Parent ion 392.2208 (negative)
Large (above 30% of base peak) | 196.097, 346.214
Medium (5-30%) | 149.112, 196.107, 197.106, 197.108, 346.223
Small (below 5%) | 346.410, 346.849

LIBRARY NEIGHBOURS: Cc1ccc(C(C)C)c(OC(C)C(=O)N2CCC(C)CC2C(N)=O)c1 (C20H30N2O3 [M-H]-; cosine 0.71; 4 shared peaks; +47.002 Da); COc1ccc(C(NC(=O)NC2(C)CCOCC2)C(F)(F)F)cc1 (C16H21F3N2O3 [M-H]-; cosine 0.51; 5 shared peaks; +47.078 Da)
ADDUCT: [M+HCOO]-
NEUTRAL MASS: 347.2209
CANDIDATE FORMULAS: C16H30FN3O4 (+1.6 ppm), C19H29N3O3 (+4.9 ppm), C14H27F2N7O (-5.5 ppm), C24H29NO (-6.7 ppm), C19H32ClF2N (+10.0 ppm); 21 CHNOPSFCl formulas within 10 ppm
FORMULA: C19H29N3O3
FRAGMENTS: 346.214 C19H28N3O3-, 197.106 C10H15NO3-, 196.097 C10H14NO3-
SMILES: Cn1nc(C2CCCC2)cc1C(=O)NCC1CCC(CC(=O)O)CC1
INSTRUMENT: Bruker timsTOF Pro 2
COLLISION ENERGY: 40 eV
CCS: 201.5
